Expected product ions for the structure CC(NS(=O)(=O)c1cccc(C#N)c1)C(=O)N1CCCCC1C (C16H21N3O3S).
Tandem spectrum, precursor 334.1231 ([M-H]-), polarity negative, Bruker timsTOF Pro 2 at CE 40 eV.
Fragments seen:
strong (>30%): 102.0355 [C7H4N-] 116.0508 165.9973 [C7H4NO2S-] 207.0236 [C9H7N2O2S-]
medium (5-30%): 143.0620 164.9890 [C7H3NO2S-] 334.1226 [C16H20N3O3S-]
Collision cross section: 177.9
